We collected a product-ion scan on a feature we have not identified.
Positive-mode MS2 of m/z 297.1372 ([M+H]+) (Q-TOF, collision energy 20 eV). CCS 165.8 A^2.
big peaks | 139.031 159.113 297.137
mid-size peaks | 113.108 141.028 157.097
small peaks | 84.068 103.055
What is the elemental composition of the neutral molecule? C15H21ClN2O2. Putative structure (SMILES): CC(C(=O)O)N1CCN(C(C)c2ccccc2Cl)CC1.
